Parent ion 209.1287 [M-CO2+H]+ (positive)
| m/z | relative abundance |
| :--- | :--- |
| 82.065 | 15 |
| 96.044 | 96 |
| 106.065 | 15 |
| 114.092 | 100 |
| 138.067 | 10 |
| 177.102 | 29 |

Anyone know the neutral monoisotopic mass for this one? 252.1110. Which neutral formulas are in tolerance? C12H22ClFS (-0.9 ppm), C12H16N2O4 (+1.0 ppm), C13H12N6 (-4.3 ppm), C11H19F2O2P (+8.6 ppm), C10H13FN6O (-8.9 ppm); 15 CHNOPSFCl formulas within 10 ppm. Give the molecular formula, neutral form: C12H16N2O4. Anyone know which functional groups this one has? carboxylic acid; amide; pyrrolidine. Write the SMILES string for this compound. Cc1noc(C)c1CC(=O)N1CCC(C(=O)O)C1. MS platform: Bruker timsTOF Pro 2. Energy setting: 20 eV.
